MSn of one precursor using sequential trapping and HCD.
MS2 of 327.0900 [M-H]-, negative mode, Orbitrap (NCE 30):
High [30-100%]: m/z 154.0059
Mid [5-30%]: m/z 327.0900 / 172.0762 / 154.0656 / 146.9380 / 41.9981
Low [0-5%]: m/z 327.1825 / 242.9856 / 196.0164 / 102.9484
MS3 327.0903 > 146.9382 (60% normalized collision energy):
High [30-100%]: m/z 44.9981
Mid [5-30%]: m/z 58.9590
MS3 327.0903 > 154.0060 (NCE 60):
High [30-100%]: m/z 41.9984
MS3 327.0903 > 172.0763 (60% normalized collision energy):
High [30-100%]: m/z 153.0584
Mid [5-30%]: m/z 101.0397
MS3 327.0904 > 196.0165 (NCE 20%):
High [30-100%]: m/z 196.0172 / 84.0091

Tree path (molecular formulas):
C18H16ClN2O2- -(C11H11NO)-> C7H5ClNO-
C18H16ClN2O2- -(C7H6ClNO)-> C11H10NO-
C18H16ClN2O2- -(C9H9N)-> C9H7ClNO2-
{"formula": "C18H17ClN2O2", "smiles": "c1cc(C(=O)NC(CO)Cc2c[nH]c3ccccc23)ccc1Cl"}
